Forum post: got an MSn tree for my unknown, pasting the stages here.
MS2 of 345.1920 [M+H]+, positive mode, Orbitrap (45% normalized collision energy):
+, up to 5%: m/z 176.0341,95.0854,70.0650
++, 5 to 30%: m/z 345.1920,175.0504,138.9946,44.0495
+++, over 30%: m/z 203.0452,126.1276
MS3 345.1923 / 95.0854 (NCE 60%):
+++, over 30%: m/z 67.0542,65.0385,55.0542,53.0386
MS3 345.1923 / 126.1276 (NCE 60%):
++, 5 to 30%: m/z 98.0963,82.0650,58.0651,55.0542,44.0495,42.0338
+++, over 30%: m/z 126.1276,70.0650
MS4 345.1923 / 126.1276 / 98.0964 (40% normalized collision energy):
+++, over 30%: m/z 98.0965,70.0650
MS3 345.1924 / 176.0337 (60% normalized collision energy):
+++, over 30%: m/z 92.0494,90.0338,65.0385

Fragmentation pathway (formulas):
C18H25N4O3+, minus C11H14N4O3 gives C7H11+
C18H25N4O3+, minus C10H9N3O3 gives C8H16N+, minus C2H4 gives C6H12N+
C18H25N4O3+, minus C9H19N3 gives C9H6NO3+
Q: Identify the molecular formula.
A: C18H24N4O3
Q: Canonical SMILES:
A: N(CCC1CCN(C)CC1)C(=O)c1ccc2c(c1)NC(=O)CNC2=O
